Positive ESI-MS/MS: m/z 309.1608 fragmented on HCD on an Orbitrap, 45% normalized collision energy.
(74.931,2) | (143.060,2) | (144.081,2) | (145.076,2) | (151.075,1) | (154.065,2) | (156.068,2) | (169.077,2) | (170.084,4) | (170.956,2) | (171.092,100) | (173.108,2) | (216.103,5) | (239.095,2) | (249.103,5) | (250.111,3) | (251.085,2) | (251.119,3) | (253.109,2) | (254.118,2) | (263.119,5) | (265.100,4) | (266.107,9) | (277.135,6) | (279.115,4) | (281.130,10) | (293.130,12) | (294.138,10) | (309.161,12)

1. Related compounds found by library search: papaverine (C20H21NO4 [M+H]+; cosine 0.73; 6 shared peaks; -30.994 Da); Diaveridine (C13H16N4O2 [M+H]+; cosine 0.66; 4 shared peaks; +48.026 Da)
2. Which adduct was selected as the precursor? [M+H]+
3. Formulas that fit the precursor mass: C16H21FN2O3 (-0.3 ppm), C17H25O3P (-2.0 ppm), C19H20N2O2 (+3.4 ppm); 14 CHNOPSFCl formulas within 5 ppm
4. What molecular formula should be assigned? C19H20N2O2
5. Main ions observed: 293.130 C18H17N2O2+; 281.130 C17H17N2O2+; 171.092 C11H11N2+
6. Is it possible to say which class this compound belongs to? Methoxybenzenes
7. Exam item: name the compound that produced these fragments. Gts-21
8. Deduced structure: COc1ccc(C=C2CCCN=C2c2cccnc2)c(OC)c1
